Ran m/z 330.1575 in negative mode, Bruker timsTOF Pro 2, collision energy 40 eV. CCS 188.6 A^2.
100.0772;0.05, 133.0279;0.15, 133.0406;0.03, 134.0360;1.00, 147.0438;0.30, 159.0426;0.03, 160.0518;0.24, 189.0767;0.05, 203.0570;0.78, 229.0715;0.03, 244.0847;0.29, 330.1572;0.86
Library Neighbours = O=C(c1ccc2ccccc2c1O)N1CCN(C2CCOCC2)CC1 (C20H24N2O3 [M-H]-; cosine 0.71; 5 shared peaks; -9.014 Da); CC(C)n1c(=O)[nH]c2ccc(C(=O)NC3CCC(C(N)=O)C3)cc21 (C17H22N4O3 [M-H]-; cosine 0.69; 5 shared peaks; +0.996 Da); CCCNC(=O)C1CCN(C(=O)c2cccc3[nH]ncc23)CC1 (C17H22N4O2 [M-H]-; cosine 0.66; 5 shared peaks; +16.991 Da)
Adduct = [M-H]-
Candidate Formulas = C16H21N5O3 (+1.0 ppm), C16H29NO2S2 (+2.4 ppm), C11H27FN3O5P (-7.4 ppm); 36 CHNOPSFCl formulas within 10 ppm
Formula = C16H21N5O3
Name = 5-[4-(2,2-dimethylpropanoyl)piperazine-1-carbonyl]-1H,2H,3H-imidazo[4,5-b]pyridin-2-one
Smiles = CC(C)(C)C(=O)N1CCN(C(=O)c2ccc3[nH]c(=O)[nH]c3n2)CC1
